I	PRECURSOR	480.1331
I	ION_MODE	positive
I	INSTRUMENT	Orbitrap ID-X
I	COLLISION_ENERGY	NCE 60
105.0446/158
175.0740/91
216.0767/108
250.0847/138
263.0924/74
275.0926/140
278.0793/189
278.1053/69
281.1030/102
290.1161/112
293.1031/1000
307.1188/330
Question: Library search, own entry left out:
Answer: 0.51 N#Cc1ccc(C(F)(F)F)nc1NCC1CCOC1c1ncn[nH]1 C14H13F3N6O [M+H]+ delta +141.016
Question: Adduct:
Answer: [M+H]+
Question: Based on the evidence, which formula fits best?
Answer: C23H21N5O5S
Question: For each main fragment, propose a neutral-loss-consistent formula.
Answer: 307.1188 C17H15N4O2+, 293.1031 C16H13N4O2+, 275.0926 C16H11N4O+
Question: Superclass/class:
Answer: Diazines / Pyrimidines and pyrimidine derivatives
Question: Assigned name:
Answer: Avosentan
Question: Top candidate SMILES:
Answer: COc1ccccc1Oc1c(NS(=O)(=O)c2ccc(C)cn2)nc(-c2ccncc2)nc1OC
